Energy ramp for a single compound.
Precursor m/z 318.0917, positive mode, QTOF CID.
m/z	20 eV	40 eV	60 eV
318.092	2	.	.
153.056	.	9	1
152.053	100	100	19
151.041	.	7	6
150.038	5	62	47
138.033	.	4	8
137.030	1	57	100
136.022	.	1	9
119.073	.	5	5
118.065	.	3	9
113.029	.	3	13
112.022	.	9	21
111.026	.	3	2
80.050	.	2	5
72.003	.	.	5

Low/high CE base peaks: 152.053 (C8H10NS+) / 137.030 (C7H7NS+).
Which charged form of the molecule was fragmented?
[M+H]+
Give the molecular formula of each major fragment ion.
152.053 C8H10NS+, 150.038 C8H8NS+, 137.030 C7H7NS+, 113.029 C5H7NS+, 112.022 C5H6NS+
Molecular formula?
C15H15N3O3S
Give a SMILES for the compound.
C1CC1C(NC(=O)c1cccc(C(=O)O)n1)c1nc(C)cs1
Which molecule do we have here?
6-{[cyclopropyl(4-methyl-1,3-thiazol-2-yl)methyl]carbamoyl}pyridine-2-carboxylic acid
